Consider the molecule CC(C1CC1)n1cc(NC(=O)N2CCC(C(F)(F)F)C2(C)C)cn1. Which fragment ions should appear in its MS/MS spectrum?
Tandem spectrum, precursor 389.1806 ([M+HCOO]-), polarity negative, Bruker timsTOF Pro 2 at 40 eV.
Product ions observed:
81.0338 (11), 106.0649 (19), 108.0196 (100), 126.0715 (54), 149.0693 (19), 176.0810 (43), 214.0868 (46), 283.1539 (10), 283.1591 (15), 303.1639 (15), 323.1703 (32), 343.1780 (11)
